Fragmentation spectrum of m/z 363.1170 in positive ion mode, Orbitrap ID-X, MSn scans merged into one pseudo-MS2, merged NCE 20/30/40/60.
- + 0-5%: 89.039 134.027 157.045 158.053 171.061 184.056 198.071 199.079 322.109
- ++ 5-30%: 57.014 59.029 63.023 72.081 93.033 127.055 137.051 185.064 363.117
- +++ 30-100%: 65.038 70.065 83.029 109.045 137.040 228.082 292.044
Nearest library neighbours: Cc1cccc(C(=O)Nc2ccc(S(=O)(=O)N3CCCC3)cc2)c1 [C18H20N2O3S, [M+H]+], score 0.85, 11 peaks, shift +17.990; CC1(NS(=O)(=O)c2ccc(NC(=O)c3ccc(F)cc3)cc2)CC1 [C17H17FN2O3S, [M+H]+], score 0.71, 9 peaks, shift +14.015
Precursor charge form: [M+H]+
Based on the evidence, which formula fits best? C18H19FN2O3S
Any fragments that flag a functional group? 109.045 = fluorobenzyl, 70.065 = pyrrolinium (proline/pyrrolidine immonium)
Propose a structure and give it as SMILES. Cc1cc(C(=O)Nc2ccc(S(=O)(=O)N3CCCC3)cc2)ccc1F
Proposed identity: 4-fluoro-3-methyl-N-[4-(pyrrolidine-1-sulfonyl)phenyl]benzamide
